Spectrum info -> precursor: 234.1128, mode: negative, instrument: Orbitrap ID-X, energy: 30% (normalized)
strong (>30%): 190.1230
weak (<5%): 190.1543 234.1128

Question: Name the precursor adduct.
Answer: [M-H]-
Question: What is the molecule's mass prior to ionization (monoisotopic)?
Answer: 235.1208
Question: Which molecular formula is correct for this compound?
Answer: C13H17NO3
Question: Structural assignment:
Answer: C(=O)(O)c1ccc(C(=O)NCC(C)(C)C)cc1
